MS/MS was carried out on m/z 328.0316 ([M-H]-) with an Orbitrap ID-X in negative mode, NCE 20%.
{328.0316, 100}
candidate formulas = C16H12ClN3OS (-0.3 ppm), C11H9F2N5O3S (-1.6 ppm), C9H12FNO11 (-1.7 ppm), C18H13Cl2NO (+4.4 ppm), C10H14Cl2F5NO (+4.9 ppm); 41 CHNOPSFCl formulas within 5 ppm
formula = C16H12ClN3OS
smiles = Cc1nc(Nc2ccc(Cl)cc2)sc1C(=O)c1ccncc1
